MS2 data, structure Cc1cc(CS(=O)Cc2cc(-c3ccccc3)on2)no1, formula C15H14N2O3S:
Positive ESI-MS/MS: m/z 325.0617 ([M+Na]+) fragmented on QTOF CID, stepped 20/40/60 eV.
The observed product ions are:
167.002 100 C5H6NNaO2S+; 168.999 3; 181.049 3 C10H8NNaO+; 229.017 99 C10H8NNaO2S+; 231.011 3; 295.050 9; 325.062 80 C15H14N2NaO3S+
